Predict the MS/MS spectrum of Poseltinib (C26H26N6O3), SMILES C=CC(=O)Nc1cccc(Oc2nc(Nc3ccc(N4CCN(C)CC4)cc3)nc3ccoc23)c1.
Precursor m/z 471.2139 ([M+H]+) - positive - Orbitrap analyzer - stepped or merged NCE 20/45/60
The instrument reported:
strong (>30%): 58.0650 70.0649 110.0598 471.2155
medium (5-30%): 55.0178 72.0805 117.0573 119.0727 122.0597 164.0703 250.0627 414.1566
